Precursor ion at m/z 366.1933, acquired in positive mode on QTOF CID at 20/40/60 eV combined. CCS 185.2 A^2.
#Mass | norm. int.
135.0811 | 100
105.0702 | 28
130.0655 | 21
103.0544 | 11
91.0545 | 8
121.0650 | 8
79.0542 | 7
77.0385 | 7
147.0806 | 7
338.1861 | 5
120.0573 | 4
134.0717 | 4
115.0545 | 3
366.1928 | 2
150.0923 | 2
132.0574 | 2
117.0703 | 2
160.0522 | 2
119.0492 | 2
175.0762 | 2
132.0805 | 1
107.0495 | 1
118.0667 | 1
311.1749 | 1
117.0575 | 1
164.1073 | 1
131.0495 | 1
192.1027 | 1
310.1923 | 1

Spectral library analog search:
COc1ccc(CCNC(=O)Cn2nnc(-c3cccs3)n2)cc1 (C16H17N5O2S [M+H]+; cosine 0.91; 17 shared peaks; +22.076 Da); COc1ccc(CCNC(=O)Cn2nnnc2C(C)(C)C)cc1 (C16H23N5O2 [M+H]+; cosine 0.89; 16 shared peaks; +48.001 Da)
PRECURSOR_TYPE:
[M+H]+
What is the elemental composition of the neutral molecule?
C20H23N5O2
What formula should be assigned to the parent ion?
C20H24N5O2+
Major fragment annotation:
135.0811 C9H11O+; 130.0655 C9H8N+; 105.0702 C8H9+
Putative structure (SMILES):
C(Cc1ccc(OC)cc1)NC(=O)Cn1nnc(Cc2ccc(C)cc2)n1
Name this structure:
N-[2-(4-methoxyphenyl)ethyl]-2-{5-[(4-methylphenyl)methyl]-2H-1,2,3,4-tetrazol-2-yl}acetamide
